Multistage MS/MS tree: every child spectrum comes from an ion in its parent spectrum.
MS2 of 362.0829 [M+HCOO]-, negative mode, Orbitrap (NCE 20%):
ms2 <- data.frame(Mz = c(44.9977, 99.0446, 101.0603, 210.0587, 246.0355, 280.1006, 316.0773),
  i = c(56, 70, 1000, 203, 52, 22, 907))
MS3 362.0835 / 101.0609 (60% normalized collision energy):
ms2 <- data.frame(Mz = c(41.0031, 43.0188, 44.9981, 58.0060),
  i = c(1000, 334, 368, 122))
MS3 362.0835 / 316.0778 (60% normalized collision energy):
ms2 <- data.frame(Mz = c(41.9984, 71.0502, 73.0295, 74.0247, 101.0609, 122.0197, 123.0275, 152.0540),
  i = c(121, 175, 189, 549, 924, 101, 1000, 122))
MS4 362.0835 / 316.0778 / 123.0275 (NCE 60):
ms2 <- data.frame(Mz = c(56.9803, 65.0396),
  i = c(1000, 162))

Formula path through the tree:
C15H21ClNO5S-, minus C10H12ClNO3S gives C5H9O2-
C15H21ClNO5S-, minus CH2O2 gives C14H19ClNO3S-, minus C7H12ClNO3 gives C7H7S-
Question: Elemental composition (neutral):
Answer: C14H20ClNO3S
Question: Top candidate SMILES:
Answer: O=C(NCCCCc1ccc(Cl)s1)C(O)C1(O)CCC1
